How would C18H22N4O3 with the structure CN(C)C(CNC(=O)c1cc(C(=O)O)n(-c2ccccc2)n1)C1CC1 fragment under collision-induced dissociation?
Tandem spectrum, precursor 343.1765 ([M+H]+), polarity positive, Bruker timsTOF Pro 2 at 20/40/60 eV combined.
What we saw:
+++ [>30%]: 215.046 [C11H7N2O3+],298.119 [C16H16N3O3+] | ++ [5-30%]: 116.050,343.176 [C18H23N4O3+] | + [<5%]: 142.054 [C9H6N2+],143.061 [C9H7N2+],171.056 [C10H7N2O+],233.058,280.109 [C16H14N3O2+]
CCS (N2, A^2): 189.8
